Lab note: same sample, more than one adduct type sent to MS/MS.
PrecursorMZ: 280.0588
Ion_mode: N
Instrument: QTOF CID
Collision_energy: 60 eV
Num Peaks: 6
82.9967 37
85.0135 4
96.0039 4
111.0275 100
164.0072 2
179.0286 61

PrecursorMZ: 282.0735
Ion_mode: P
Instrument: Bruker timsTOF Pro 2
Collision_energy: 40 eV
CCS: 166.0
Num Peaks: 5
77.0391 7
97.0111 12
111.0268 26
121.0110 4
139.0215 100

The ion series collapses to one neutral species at 281.0661 from 280.0588 as [M-H]-, 281.0662 from 282.0735 as [M+H]+.
Formula	C12H15N3OS2
Fragments	from the [M-H]- precursor, 111.0275 C6H7S-; 96.0039 C5H4S-; 85.0135 C4H5S-; 82.9967 C4H3S-
Smiles	c1csc(C(=O)Nc2nnc(C(C)C)s2)c1CC
Name	3-ethyl-N-[5-(propan-2-yl)-1,3,4-thiadiazol-2-yl]thiophene-2-carboxamide
